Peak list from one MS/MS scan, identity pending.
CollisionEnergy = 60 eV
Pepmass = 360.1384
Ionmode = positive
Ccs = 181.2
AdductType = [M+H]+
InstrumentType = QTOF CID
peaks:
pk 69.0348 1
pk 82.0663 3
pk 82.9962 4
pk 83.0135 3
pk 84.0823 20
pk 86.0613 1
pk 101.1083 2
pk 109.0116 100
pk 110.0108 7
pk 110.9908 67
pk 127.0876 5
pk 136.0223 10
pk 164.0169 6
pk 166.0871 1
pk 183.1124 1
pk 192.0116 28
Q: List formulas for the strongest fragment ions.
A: 192.0116 C9H6NO2S+, 164.0169 C8H6NOS+, 136.0223 C7H6NS+, 127.0876 C6H11N2O+, 84.0823 C5H10N+, 82.9962 C4H3S+
Q: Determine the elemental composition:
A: C18H21N3O3S
Q: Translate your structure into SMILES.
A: O=C(NC1CCN(C(=O)Cc2coc(-c3cccs3)n2)CC1)C1CC1
Q: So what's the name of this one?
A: N-(1-{2-[2-(thiophen-2-yl)-1,3-oxazol-4-yl]acetyl}piperidin-4-yl)cyclopropanecarboxamide
